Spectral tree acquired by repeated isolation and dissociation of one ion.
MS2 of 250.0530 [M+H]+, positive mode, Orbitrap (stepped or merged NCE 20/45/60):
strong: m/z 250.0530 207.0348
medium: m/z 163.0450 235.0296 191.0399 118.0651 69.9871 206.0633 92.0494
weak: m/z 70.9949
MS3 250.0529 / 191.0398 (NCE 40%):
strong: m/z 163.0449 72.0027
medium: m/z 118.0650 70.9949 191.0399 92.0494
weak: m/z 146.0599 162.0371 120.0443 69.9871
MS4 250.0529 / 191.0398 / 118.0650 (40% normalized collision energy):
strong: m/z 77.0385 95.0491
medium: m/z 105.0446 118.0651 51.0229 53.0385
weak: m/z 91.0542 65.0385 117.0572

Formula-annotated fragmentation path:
C12H12NO3S+, minus C2H3O2 gives C10H9NOS+
Question: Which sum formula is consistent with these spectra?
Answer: C12H11NO3S
Question: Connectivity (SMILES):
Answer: COc1cccc(-c2nc(C)c(C(=O)O)s2)c1
